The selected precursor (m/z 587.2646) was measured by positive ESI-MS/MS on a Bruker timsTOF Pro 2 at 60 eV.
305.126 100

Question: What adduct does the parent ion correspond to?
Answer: [2M+Na]+
Question: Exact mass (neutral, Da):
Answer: 282.1368
Question: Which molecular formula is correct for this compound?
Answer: C17H18N2O2
Question: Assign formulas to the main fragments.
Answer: 305.126 C17H18N2NaO2+
